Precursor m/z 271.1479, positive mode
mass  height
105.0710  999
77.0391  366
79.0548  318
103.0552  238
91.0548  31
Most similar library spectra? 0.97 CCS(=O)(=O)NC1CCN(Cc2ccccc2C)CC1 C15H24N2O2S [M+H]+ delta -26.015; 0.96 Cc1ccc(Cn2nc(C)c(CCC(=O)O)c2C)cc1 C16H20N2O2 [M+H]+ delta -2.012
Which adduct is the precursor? [M+H]+
Monoisotopic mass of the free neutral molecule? 270.1402
Neutral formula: C13H22N2O2S
Product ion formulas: 105.0710 C8H9+; 103.0552 C8H7+; 91.0548 C7H7+; 79.0548 C6H7+; 77.0391 C6H5+
Substructure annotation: sulfonamide; benzene ring
Report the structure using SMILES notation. c1(C)ccc(CC(C)N(C)S(=O)(=O)N(C)C)cc1
Record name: dimethyl({methyl[1-(4-methylphenyl)propan-2-yl]sulfamoyl})amine
Instrument: Bruker timsTOF Pro 2
CE: 60 eV
CCS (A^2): 152.2
